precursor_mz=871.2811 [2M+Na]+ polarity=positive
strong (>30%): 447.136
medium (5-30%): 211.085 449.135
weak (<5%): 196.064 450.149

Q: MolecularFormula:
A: C23H24N2O4S
Q: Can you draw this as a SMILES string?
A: CCOc1ccc(S(=O)(=O)N2CCCc3cccc(NC(C)=O)c32)c2ccccc12
Q: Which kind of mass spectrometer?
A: Bruker timsTOF Pro 2
Q: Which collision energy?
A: 40 eV
Q: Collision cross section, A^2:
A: 278.0
